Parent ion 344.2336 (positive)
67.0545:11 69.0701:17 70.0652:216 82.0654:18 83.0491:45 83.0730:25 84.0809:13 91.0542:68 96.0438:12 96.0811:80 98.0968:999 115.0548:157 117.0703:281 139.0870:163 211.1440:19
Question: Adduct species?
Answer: [M+H]+
Question: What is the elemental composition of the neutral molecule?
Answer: C20H29N3O2
Question: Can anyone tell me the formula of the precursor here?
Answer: C20H30N3O2+
Question: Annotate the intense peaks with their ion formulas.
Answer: 139.0870 C7H11N2O+, 117.0703 C9H9+, 115.0548 C9H7+, 98.0968 C6H12N+, 96.0811 C6H10N+, 91.0542 C7H7+, 83.0491 C5H7O+, 70.0652 C4H8N+
Question: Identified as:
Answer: 3-(2,3-dihydro-1H-inden-2-yl)-1-{1-[(oxolan-3-yl)methyl]piperidin-4-yl}urea
Question: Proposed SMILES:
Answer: O=C(NC1CCN(CC2CCOC2)CC1)NC1Cc2ccccc2C1
Question: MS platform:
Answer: Bruker timsTOF Pro 2
Question: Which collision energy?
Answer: 60 eV
Question: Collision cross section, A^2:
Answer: 190.1
